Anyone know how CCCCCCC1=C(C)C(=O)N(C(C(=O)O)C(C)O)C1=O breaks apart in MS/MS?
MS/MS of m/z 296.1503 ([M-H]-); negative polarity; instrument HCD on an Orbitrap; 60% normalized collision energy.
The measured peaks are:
[41.998, 49] <CNO->
[122.025, 19] <C6H4NO2->
[123.033, 100] <C6H5NO2->
[136.040, 34] <C7H6NO2->
[137.048, 59] <C7H7NO2->
[193.111, 32] <C11H15NO2->
[194.118, 30] <C11H16NO2->
[208.134, 33] <C12H18NO2->
